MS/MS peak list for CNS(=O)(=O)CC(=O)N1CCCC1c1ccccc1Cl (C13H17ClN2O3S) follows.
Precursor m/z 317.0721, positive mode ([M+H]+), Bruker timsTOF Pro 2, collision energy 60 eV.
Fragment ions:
strong (>30%): 115.054 [C9H7+] 125.016 [C7H6Cl+] 128.062 [C10H8+] 129.070 [C10H9+] 130.078 [C10H10+]
medium (5-30%): 70.065 [C4H8N+] 89.039 [C7H5+] 127.055 [C10H7+] 141.071 142.077 165.046 [C10H10Cl+]
